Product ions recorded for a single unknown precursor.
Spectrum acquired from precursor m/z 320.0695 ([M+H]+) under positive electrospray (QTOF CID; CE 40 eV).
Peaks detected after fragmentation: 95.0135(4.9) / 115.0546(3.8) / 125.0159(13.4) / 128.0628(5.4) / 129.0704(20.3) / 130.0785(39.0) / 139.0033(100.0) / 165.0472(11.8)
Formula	C16H14ClNO4
Groups	carboxylic acid, amide, benzene ring, pyrrolidine, furan, aryl chloride
Smiles	O=C(O)c1ccc(C(=O)N2CCCC2c2ccccc2Cl)o1
Name	5-[2-(2-chlorophenyl)pyrrolidine-1-carbonyl]furan-2-carboxylic acid
